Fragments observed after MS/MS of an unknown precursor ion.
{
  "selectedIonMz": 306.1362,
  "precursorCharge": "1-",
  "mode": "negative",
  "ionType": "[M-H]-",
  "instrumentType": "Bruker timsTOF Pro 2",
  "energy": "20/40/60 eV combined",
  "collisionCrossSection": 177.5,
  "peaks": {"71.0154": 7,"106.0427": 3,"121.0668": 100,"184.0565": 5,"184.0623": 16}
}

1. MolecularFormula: C16H21NO5
2. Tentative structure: Cc1cccc(OCCC(=O)N2CCOCC2C(=O)O)c1C
